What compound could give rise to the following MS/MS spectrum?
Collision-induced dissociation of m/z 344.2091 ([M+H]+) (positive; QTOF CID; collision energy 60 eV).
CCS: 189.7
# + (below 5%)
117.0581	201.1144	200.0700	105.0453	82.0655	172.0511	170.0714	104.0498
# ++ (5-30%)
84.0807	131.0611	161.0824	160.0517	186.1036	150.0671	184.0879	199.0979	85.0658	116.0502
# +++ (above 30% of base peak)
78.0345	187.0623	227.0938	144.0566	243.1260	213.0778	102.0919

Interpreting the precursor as [M+H]+ gives M = 344.2091 - 1.0073, i.e. 343.2018 Da.
Against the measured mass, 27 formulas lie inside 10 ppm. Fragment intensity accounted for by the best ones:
C18H25N5O2 +2.9 ppm, 92%
C14H30FNO7 +3.5 ppm, 52%
C18H33NOS2 +4.3 ppm, 61%
C13H26ClN9 +5.4 ppm, 60%
No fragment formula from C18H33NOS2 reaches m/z 160.0517, yet C18H25N5O2 explains it as C8H6N3O+.
Final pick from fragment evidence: C18H25N5O2, at +2.9 ppm, RDBE 9.
Fragment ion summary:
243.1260 C13H15N4O+, loss of C5H11NO
227.0938 C12H11N4O+, loss of C6H15NO
213.0778 C11H9N4O+, loss of C7H17NO
187.0623 C9H7N4O+, loss of C9H19NO
161.0824 C8H9N4+, loss of C10H17NO2
144.0566 C8H6N3+, loss of C10H20N2O2
102.0919 C5H12NO+, loss of C13H14N4O
84.0807 C5H10N+, loss of C13H16N4O2
78.0345 C5H4N+, loss of C13H22N4O2
Suggested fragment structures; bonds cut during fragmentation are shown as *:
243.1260 *C(=O)Nc1cc(C(C)(C)C)nn1-c1ccccn1
187.0623 *C(=O)Nc1cc(*)nn1-c1ccccn1
161.0824 *Nc1cc(*)nn1-c1ccccn1
144.0566 *c1cc(*)n(-c2ccccn2)n1
Correct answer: C(=O)(Nc1cc(C(C)(C)C)nn1-c1ccccn1)N1CCCC1CO with formula C18H25N5O2
